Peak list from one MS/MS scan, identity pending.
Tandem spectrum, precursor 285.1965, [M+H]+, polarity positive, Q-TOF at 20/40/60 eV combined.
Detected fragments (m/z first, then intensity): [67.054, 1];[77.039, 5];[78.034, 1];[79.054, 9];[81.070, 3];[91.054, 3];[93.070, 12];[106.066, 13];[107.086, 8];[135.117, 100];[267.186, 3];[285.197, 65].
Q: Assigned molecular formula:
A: C18H24N2O
Q: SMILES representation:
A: CC(NC(=O)C12CC3CC(CC(C3)C1)C2)c1ccccn1
